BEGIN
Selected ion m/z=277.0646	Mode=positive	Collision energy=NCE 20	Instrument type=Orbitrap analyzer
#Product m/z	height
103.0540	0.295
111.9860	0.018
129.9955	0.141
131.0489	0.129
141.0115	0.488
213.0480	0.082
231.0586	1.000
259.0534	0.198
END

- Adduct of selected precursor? [M+H]+
- Enter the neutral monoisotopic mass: 276.0569
- Which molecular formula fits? C13H12N2O3S
- What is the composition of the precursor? C13H13N2O3S+
- Write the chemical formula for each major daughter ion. 259.0534 C13H11N2O2S+, 231.0586 C12H11N2OS+, 213.0480 C12H9N2S+, 141.0115 C5H5N2OS+, 131.0489 C9H7O+, 103.0540 C8H7+
- Functional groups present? carboxylic acid; amide; benzene ring; thiazole
- Output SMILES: O=C(NCC(C(=O)O)c1ccccc1)c1cscn1
